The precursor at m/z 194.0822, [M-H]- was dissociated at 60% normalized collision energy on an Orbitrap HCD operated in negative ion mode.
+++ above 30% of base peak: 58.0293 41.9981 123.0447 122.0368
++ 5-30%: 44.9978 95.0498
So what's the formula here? C10H13NO3. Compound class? Phenols / Benzenediols. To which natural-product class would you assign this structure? Alkaloids / Tyrosine alkaloids / Phenylethylamines. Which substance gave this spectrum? N-Acetyldopamine. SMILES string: CC(=O)NCCc1ccc(O)c(O)c1. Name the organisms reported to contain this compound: Apis mellifera.
